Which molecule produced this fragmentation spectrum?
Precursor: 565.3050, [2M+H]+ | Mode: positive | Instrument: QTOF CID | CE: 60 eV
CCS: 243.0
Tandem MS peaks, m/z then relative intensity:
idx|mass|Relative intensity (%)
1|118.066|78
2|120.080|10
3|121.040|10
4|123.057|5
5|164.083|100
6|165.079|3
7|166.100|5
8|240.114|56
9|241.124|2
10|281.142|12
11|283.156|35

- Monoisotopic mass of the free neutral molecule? 282.1481
- Assign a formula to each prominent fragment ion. 240.114 C14H14N3O+, 164.083 C8H10N3O+, 118.066 C8H8N+
- Which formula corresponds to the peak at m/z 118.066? C8H8N+
- Give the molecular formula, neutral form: C16H18N4O
- Structure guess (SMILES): CN1CCc2[nH]nc(C(=O)N3Cc4ccccc4C3)c2C1
